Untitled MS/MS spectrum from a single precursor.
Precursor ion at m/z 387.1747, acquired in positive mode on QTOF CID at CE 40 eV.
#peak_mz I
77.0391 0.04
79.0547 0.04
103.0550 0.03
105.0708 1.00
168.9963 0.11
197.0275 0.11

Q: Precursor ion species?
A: [M+H]+
Q: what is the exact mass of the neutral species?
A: 386.1664
Q: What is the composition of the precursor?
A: C21H27N2O3S+
Q: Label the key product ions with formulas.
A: 197.0275 C9H9O3S+, 168.9963 C7H5O3S+, 105.0708 C8H9+, 79.0547 C6H7+, 77.0391 C6H5+
Q: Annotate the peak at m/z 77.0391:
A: C6H5+
Q: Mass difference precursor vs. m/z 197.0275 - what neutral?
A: C12H18N2
Q: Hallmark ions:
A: 77.0391 = phenyl
Q: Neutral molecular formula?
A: C21H26N2O3S
Q: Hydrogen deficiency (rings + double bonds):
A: 10
Q: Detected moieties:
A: amide, tertiary amine, benzene ring, piperazine
Q: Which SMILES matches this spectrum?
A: CCS(=O)(=O)c1ccccc1C(=O)N1CCN(Cc2ccccc2C)CC1
Q: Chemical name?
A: 1-[2-(ethanesulfonyl)benzoyl]-4-[(2-methylphenyl)methyl]piperazine
